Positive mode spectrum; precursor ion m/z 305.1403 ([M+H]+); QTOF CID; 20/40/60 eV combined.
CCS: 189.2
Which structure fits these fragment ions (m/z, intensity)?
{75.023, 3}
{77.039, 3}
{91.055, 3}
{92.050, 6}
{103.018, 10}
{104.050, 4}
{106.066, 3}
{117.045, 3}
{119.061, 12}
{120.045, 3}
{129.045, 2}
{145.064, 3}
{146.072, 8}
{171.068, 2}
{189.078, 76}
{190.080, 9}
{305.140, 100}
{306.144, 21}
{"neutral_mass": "304.1324", "precursor_ion": "C18H17N4O+", "fragments": "189.078 C9H9N4O+, 146.072 C8H8N3+, 104.050 C7H6N+, 103.018 C7H3O+, 92.050 C6H6N+", "diagnostic_ions": "91.055 = benzyl/tropylium; 77.039 = phenyl", "formula": "C18H16N4O", "rdbe": "13", "groups": "amide; benzene ring", "name": "N-(2,3-dihydro-1H-inden-1-yl)-4-(1H-1,2,4-triazol-1-yl)benzamide", "smiles": "O=C(NC1CCc2ccccc21)c1ccc(-n2cncn2)cc1"}
